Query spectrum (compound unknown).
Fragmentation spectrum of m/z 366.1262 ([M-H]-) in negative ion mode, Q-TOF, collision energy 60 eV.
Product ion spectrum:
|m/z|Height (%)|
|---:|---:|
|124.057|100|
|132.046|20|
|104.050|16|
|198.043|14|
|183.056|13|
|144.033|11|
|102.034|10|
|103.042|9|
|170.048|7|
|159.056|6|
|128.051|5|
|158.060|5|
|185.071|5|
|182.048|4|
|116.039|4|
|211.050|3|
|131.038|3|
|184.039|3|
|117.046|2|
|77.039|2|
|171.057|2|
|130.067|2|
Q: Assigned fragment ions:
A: 132.046 C8H6NO-; 124.057 C7H7FN-; 104.050 C7H6N-
Q: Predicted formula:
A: C20H18FN3O3
Q: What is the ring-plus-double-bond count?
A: 13
Q: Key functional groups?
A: amide; lactam; benzene ring; aryl fluoride
Q: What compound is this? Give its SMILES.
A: Cc1ccc(F)c(NC(=O)C23CCC(=O)N2c2ccccc2C(=O)N3C)c1
